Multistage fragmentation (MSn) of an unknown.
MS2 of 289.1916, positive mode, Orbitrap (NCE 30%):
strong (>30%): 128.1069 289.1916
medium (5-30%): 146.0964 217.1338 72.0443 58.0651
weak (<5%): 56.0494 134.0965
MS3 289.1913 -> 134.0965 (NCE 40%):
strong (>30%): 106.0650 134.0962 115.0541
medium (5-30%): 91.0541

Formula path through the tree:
C17H25N2O2+ -(C8H13NO2)-> C9H12N+
Adduct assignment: [M+H]+. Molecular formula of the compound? C17H24N2O2. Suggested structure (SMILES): N(C(=O)CN1CCOCC1(C)C)c1ccc2c(c1)CCC2.
